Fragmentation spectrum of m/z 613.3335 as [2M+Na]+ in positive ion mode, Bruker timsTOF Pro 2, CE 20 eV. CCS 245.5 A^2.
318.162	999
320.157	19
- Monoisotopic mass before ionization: 295.1718
- Molecular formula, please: C15H25N3OS
- Ion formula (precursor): C30H50N6NaO2S2+
- How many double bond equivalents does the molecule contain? 5
